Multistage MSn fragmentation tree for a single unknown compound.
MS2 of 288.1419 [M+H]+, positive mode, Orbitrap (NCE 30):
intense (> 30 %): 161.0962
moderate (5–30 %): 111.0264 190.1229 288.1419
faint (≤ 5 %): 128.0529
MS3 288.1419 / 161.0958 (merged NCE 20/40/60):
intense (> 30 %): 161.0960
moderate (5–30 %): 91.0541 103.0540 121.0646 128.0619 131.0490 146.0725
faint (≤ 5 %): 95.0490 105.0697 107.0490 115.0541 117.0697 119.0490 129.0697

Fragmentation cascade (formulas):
C17H22NOS+, minus C6H9NS gives C11H13O+
- Anyone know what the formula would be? C17H21NOS
- Give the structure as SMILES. COc1cccc2c1CCC(NCCc1cccs1)C2
